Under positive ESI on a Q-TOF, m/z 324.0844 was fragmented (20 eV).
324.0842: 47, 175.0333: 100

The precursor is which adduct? [M+H]+. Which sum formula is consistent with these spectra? C14H17N3O2S2. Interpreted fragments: 175.0333 C9H7N2S+. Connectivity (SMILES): O=S1(=O)CCCC1CNCc1csc(-c2ccccn2)n1. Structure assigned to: 2-[({[2-(pyridin-2-yl)-1,3-thiazol-4-yl]methyl}amino)methyl]-1lambda6-thiolane-1,1-dione.
